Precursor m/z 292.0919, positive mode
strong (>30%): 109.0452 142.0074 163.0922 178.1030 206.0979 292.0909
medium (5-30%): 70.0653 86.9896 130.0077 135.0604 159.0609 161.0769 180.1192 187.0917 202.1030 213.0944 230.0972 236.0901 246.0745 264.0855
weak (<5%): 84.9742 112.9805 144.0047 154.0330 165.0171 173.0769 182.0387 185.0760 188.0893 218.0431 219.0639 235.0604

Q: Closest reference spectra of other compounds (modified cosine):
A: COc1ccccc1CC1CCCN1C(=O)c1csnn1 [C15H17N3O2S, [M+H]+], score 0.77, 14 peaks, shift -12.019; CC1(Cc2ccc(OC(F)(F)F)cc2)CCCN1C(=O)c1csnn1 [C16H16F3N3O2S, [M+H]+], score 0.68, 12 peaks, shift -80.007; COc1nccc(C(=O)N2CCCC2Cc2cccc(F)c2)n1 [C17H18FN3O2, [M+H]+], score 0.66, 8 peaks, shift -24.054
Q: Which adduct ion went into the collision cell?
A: [M+H]+
Q: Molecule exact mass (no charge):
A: 291.0842
Q: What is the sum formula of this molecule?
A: C14H14FN3OS
Q: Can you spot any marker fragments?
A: 109.0452 = fluorobenzyl, 70.0653 = pyrrolinium (proline/pyrrolidine immonium)
Q: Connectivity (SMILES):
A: s1cc(C(=O)N2CCCC2Cc2cccc(F)c2)nn1
Q: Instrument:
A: Bruker timsTOF Pro 2
Q: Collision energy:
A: 20 eV
Q: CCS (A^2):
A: 158.1
